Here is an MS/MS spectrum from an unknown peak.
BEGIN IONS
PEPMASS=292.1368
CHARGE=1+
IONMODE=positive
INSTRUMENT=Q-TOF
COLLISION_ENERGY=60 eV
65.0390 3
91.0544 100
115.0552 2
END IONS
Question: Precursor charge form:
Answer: [M+H]+
Question: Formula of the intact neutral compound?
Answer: C16H21NO2S
Question: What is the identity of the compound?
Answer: 4-(1-benzylcyclobutanecarbonyl)-1lambda4-thiomorpholin-1-one
Question: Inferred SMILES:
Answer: O=C(N1CCS(=O)CC1)C1(Cc2ccccc2)CCC1
